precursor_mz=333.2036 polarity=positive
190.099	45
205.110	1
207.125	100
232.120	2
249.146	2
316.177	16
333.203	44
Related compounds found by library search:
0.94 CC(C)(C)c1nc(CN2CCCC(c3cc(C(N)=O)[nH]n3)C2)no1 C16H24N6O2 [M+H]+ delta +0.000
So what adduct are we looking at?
[M+H]+
Identify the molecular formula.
C16H24N6O2
RDBE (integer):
8
Proper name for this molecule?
3-{1-[(5-butyl-1,2,4-oxadiazol-3-yl)methyl]piperidin-3-yl}-1H-pyrazole-5-carboxamide
Resolved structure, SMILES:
CCCCc1nc(CN2CCCC(c3cc(C(N)=O)[nH]n3)C2)no1
Which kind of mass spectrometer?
Bruker timsTOF Pro 2
Energy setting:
20 eV
Collision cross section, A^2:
190.3
